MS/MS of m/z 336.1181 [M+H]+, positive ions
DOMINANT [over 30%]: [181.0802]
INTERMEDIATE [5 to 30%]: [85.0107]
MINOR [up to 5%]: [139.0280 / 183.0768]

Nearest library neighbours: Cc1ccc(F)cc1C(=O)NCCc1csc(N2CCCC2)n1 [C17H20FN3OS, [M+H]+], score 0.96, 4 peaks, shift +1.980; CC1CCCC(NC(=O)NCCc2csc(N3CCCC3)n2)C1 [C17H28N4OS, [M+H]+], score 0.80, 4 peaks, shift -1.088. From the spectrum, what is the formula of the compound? C16H18FN3O2S. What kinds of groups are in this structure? amide, phenol, benzene ring, pyrrolidine, thiazole, aryl fluoride. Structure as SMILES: c1(F)cc(O)ccc1C(=O)NCCc1csc(N2CCCC2)n1. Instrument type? Bruker timsTOF Pro 2. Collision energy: 40 eV. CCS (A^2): 177.2.
